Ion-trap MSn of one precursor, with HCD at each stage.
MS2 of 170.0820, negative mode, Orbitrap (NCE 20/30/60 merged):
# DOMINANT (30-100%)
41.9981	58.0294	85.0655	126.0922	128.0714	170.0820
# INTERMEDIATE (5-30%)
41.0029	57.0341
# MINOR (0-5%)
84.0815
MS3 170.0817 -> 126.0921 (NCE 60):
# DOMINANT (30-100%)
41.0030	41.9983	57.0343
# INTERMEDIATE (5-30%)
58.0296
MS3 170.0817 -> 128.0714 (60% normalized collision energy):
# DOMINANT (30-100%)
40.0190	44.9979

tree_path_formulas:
C8H12NO3- -(CO2)-> C7H12NO-
C8H12NO3- -(C2H2O)-> C6H10NO2-
How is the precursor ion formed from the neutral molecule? [M-H]-
Q: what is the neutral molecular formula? C8H13NO3
Predicted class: Organic acids and derivatives / Carboxylic acids and derivatives
SMILES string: CC(=O)NC(C)(C(=O)O)C1CC1
Name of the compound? 2-cyclopropyl-2-acetamidopropanoic acid
